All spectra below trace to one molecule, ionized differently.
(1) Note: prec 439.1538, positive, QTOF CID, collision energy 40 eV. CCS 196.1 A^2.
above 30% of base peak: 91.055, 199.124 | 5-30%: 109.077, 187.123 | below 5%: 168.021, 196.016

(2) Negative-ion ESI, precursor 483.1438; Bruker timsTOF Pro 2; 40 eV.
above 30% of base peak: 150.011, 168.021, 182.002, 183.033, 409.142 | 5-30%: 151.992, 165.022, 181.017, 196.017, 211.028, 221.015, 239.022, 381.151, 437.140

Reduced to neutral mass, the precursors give 438.1465 from 439.1538 as [M+H]+; 438.1456 from 483.1438 as [M+HCOO]-.
Formula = C23H23ClN4O3
Fragments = from the [M+H]+ precursor, 199.124 C13H15N2+, 196.016 C9H7ClNO2+, 187.123 C12H15N2+, 109.077 C6H9N2+, 91.055 C7H7+
Smiles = c1(C)c(CNC(=O)CN2C(=O)COc3ccc(Cl)cc32)c(C)nn1Cc1ccccc1
